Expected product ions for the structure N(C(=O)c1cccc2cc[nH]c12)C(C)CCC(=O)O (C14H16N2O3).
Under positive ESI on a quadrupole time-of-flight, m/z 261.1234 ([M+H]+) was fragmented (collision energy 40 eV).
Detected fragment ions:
| m/z | rel. int. |
|---|---|
| 89.038 | 6 |
| 116.050 | 100 |
| 144.045 | 76 |
